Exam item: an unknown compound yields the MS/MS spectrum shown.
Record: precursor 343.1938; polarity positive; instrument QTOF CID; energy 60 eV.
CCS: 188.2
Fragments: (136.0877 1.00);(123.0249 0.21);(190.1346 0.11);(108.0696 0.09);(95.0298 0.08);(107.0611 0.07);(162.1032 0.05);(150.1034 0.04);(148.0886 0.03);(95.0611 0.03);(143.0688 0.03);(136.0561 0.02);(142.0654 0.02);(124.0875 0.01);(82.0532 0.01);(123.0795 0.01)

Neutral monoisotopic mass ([M+H]+): 343.1938 - 1.0073 = 342.1865 Da
Formula: C19H23FN4O, +2.7 ppm, RDBE 10 (one of 41 candidates at 10 ppm).
Which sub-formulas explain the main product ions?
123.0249 C7H4FO+, loss of C12H20N4
95.0298 C6H4F+, loss of C13H20N4O
Portions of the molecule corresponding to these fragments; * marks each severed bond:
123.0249 *C(=O)c1cccc(F)c1
95.0298 *c1cccc(F)c1
So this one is N-[1-(2,6-dimethylpyrimidin-4-yl)piperidin-4-yl]-3-fluoro-N-methylbenzamide, C19H23FN4O, with SMILES Cc1cc(N2CCC(N(C)C(=O)c3cccc(F)c3)CC2)nc(C)n1.
